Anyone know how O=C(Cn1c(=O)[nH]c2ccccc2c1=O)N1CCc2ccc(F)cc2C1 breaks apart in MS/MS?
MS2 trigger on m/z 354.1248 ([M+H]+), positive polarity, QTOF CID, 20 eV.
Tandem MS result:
146.024 5
152.088 50
175.051 77
203.046 100
354.125 18
